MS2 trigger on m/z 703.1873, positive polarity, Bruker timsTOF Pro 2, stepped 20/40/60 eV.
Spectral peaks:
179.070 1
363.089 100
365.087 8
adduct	[2M+Na]+
neutral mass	340.0994
formula	C17H16N4O2S
